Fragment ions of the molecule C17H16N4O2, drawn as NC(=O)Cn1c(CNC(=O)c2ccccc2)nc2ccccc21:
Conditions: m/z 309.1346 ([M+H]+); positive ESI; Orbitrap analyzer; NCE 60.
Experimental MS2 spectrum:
(77.038, 186) (C6H5+), (95.049, 163), (105.033, 999) (C7H5O+), (131.060, 781) (C8H7N2+)
